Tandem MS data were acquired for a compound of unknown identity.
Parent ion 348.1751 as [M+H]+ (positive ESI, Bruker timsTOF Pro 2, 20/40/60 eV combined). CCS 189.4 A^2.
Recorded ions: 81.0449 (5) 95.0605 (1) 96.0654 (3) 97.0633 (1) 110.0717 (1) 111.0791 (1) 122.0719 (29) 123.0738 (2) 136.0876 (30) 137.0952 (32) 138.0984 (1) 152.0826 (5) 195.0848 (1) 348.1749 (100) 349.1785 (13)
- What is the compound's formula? C18H25N3O2S
- Annotated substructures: benzene ring
- Inferred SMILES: O=S(=O)(Cc1nnc(C2CC2)n1C)c1cc(C(C)(C)C)ccc1C
